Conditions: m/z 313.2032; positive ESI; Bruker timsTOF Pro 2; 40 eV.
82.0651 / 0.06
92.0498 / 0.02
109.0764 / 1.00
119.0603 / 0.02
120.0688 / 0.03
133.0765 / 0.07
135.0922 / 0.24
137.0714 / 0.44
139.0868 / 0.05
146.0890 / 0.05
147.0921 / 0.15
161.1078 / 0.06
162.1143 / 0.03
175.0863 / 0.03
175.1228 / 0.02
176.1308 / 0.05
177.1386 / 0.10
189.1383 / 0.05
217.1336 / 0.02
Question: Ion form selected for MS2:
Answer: [M+H]+
Question: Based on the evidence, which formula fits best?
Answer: C18H24N4O
Question: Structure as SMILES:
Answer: Cc1cc(C)n(CC(=O)N2c3ccccc3N(C)CCC2C)n1
